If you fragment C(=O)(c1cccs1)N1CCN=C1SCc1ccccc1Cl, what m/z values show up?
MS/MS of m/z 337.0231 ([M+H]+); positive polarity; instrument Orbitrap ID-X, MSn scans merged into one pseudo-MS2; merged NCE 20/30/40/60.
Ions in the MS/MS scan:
INTENSE (>30%): [110.9897	125.0150	337.0229]
MODERATE (5-30%): [89.0384	154.0319	234.9980]
FAINT (<5%): [63.0228	82.9948	90.0463	98.9995	171.0263	172.0341]
